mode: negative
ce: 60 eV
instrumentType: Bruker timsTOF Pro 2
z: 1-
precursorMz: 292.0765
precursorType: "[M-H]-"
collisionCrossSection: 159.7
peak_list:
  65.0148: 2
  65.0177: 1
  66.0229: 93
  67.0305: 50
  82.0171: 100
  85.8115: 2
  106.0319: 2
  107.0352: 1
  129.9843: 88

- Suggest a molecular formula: C13H15N3O3S
- Annotation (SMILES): O=S(=O)(Nc1ccccc1OCC1CC1)c1cn[nH]c1
